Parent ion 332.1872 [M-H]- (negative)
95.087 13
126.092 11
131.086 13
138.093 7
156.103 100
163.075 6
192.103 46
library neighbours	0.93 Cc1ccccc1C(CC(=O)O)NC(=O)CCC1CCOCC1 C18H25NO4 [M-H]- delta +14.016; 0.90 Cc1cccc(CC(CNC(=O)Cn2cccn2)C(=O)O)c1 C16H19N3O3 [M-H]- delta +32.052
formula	C19H27NO4
precursor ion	C19H26NO4-
fragments	192.103 C11H14NO2-, 156.103 C8H14NO2-, 95.087 C7H11-
groups	carboxylic acid, amide, benzene ring
smiles	C(CC1CCOCC1)C(=O)NCC(Cc1cccc(C)c1)C(=O)O
name	2-[(3-methylphenyl)methyl]-3-[3-(oxan-4-yl)propanamido]propanoic acid
instrument	Bruker timsTOF Pro 2
collision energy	40 eV
ccs	188.1
